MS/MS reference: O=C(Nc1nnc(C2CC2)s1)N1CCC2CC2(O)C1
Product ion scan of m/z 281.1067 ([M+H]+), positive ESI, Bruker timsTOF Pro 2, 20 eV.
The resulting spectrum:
98.0602 13
114.0916 24
122.0605 3
140.0713 2
142.0440 13
168.0234 69
170.0192 4
281.1071 100
Ion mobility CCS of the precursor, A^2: 165.0
